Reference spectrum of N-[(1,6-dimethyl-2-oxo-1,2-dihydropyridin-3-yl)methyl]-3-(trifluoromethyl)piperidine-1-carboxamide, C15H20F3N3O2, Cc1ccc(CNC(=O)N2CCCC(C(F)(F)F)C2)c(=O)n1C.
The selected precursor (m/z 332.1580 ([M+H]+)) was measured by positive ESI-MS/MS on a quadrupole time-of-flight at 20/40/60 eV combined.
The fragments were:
pic 106.0656 / 0.03 "C7H8N+"; pic 108.0813 / 0.09 "C7H10N+"; pic 136.0767 / 1.00; pic 154.0846 / 0.08 "C6H11F3N+"; pic 179.0821 / 0.25 "C9H11N2O2+"; pic 332.1594 / 0.05 "C15H21F3N3O2+"
